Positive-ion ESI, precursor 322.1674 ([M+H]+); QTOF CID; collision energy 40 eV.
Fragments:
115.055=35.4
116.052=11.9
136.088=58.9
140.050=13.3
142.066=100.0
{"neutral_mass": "321.1590", "precursor_ion": "C18H20N5O+", "fragments": "142.066 C10H8N+; 140.050 C10H6N+; 136.088 C7H10N3+; 115.055 C9H7+", "formula": "C18H19N5O", "rdbe": "12", "groups": "amide, nitrile, benzene ring", "smiles": "Cc1nc2n(n1)CCCC2NC(=O)C1(c2cccc(C#N)c2)CC1"}
